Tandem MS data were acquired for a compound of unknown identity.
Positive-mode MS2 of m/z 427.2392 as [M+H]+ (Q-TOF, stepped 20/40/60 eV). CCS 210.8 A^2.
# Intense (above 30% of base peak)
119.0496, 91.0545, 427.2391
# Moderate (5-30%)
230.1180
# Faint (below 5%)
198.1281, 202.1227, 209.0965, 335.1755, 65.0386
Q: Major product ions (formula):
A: 230.1180 C14H16NO2+; 198.1281 C14H16N+; 119.0496 C8H7O+; 91.0545 C7H7+
Q: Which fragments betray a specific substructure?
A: 91.0545 = benzyl/tropylium
Q: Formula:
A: C28H30N2O2
Q: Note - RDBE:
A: 15
Q: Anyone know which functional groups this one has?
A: amide, benzene ring, piperidine
Q: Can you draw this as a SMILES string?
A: Cc1ccc(N(Cc2ccccc2)C(=O)C2CCN(C(=O)c3ccccc3C)CC2)cc1
